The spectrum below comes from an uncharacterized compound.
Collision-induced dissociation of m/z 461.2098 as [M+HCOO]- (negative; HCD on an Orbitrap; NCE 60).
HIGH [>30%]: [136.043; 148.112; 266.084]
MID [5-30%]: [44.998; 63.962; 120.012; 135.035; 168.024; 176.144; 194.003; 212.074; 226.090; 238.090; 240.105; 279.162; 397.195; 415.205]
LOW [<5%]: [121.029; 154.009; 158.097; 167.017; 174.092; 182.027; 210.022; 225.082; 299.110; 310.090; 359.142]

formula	C23H32N2O3S
smiles	CCc1cccc(CC)c1NC(=O)CCc1ccc(S(=O)(=O)NC(C)(C)C)cc1
